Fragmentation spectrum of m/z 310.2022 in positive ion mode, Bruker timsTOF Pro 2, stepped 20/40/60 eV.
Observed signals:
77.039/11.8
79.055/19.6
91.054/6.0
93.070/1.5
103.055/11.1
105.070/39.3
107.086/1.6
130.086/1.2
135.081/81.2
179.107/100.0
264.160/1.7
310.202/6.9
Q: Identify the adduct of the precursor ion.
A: [M+H]+
Q: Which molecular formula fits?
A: C17H27NO4
Q: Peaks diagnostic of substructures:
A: 91.054 = benzyl/tropylium, 77.039 = phenyl
Q: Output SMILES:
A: CCOCc1cc(CN2CC(OC)CC2CO)ccc1OC
